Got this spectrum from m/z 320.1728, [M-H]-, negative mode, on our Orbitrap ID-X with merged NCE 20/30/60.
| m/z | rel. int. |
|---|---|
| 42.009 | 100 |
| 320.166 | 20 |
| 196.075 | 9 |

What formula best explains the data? C15H23N5O3. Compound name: 1-butyl-N-(2,3,4-trimethoxybenzyl)-1H-tetrazol-5-amine. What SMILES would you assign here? CCCCn1nnnc1NCc1ccc(OC)c(OC)c1OC.
